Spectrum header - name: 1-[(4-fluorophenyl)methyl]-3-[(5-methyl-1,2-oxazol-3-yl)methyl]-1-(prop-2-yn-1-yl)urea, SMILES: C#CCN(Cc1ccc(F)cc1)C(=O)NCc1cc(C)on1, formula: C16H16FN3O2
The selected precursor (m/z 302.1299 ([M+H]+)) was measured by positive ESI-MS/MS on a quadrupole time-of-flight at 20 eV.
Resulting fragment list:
109.0451 84 C7H6F+
191.1001 9 C11H12FN2+
206.0925 4 C10H12N3O2+
219.0933 66 C12H12FN2O+
302.1304 100 C16H17FN3O2+
CCS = 168.1
